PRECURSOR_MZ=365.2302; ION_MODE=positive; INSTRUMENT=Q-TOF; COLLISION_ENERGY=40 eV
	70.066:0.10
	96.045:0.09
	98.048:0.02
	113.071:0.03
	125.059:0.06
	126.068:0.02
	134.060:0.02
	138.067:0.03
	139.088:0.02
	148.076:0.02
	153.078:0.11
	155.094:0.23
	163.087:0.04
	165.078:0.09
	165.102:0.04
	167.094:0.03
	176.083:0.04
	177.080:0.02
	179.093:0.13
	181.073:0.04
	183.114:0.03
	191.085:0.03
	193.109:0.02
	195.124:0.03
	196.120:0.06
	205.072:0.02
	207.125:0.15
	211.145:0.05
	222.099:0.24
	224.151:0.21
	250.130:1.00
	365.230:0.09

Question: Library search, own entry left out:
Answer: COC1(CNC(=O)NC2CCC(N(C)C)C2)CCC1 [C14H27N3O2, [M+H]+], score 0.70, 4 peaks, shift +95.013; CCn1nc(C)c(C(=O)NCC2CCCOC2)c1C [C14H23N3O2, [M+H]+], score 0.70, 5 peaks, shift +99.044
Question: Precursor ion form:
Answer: [M+H]+
Question: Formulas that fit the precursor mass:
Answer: C17H28N6O3 (+1.7 ppm), C22H30F2O2 (+4.2 ppm), C25H29FO (+7.4 ppm), C18H37O3PS (+7.7 ppm), C18H33FO6 (-8.8 ppm); 31 CHNOPSFCl formulas within 10 ppm
Question: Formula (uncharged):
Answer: C17H28N6O3
Question: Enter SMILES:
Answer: CN(Cc1cc(=O)[nH]c(N)n1)C1CCN(C(=O)NCC2CCCCO2)C1
